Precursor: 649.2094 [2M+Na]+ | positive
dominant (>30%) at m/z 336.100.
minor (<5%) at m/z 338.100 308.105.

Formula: C13H19N3O4S
Instrument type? Bruker timsTOF Pro 2
Collision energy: 20/40/60 eV combined
Collision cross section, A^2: 255.0
